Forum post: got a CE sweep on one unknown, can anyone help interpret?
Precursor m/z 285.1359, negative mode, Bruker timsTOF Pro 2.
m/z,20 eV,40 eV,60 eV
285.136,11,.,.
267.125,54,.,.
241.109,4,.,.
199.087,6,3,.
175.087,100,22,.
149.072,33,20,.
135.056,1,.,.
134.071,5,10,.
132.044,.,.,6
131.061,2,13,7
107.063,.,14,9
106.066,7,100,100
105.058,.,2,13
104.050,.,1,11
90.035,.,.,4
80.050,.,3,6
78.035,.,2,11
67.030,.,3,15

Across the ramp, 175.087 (C10H11N2O-) is the base peak at the low end and 106.066 (C7H8N-) at the high end.
ADDUCT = [M-H]-
FORMULA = C15H18N4O2
SMILES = O=C(NC1CC(O)C1n1cccn1)c1[nH]ccc1C1CC1
NAME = 3-cyclopropyl-N-[(1S,2R,3R)-3-hydroxy-2-(1H-pyrazol-1-yl)cyclobutyl]-1H-pyrrole-2-carboxamide
